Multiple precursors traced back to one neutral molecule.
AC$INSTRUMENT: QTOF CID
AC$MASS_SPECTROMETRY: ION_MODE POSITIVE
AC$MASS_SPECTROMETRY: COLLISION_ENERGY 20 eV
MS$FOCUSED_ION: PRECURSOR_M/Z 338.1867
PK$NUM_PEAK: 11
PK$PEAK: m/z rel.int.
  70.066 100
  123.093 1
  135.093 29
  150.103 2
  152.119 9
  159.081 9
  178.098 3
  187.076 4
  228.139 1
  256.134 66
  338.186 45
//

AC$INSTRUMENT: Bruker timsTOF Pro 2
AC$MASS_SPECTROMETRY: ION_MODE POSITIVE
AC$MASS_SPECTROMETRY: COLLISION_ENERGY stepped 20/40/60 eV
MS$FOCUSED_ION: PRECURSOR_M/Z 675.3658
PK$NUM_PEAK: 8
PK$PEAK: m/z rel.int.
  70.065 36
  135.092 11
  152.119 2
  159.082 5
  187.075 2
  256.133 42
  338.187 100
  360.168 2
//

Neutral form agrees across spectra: 337.1794 from 338.1867 as [M+H]+, 337.1793 from 675.3658 as [2M+H]+.
1. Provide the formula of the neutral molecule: C20H23N3O2
2. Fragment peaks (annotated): from the [M+H]+ precursor, 256.134 C16H18NO2+; 159.081 C11H11O+; 152.119 C8H14N3+; 135.093 C8H11N2+; 70.066 C4H8N+
3. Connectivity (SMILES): Cc1ccc2c(CC(=O)N3CCCC3c3cnn(C)c3)coc2c1C
